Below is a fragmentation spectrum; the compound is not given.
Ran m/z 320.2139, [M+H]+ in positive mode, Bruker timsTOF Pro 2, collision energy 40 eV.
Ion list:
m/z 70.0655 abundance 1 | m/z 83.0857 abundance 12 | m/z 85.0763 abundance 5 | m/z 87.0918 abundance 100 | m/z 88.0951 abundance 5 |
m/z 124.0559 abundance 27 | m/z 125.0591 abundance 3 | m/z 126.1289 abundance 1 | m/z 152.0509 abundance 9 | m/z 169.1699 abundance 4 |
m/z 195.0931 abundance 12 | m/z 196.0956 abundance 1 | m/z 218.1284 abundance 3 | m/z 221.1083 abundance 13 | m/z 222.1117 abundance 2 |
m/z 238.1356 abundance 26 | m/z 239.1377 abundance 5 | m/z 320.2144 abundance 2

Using [M+H]+, the arithmetic 320.2139 - 1.0073 gives 319.2066 Da for M.
At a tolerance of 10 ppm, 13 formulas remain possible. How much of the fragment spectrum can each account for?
C18H26FN3O +2.0 ppm, 94%
C10H25N9O3 -4.4 ppm, 81%
C11H23F2N9 +6.8 ppm, 89%
Scoring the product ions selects C18H26FN3O (mass error +2.0 ppm, RDBE 7).
Main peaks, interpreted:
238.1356 C12H17FN3O+, loss of C6H10
221.1083 C12H14FN2O+, loss of C6H13N
124.0559 C7H7FN+, loss of C11H20N2O
87.0918 C4H11N2+, loss of C14H16FNO
83.0857 C6H11+, loss of C12H16FN3O
Give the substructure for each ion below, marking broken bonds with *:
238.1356 *N1CCN(C(=O)CCc2cncc(F)c2)CC1
221.1083 *CCN(CC*)C(=O)CCc1cncc(F)c1
124.0559 *CCc1cncc(F)c1
87.0918 *N1CCN(*)CC1
The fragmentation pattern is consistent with O=C(CCc1cncc(F)c1)N1CCN(C2CCCCC2)CC1, formula C18H26FN3O.
